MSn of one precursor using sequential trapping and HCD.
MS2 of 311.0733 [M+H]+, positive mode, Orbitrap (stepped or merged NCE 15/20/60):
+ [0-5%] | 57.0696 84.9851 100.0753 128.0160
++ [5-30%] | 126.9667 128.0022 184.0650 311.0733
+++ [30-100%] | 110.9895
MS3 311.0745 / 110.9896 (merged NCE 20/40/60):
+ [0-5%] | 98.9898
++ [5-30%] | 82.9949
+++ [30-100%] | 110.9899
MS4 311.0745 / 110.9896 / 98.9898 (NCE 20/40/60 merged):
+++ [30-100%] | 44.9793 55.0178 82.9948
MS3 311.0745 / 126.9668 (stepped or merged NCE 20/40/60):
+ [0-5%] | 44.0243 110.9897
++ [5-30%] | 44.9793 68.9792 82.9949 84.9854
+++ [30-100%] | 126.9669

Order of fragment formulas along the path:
C11H15N6OS2+, minus C6H12N6S gives C5H3OS+, minus C gives C4H3OS+
Elemental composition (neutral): C11H14N6OS2. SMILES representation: n1nn(CCCC)nc1NC(=S)NC(=O)c1cccs1.
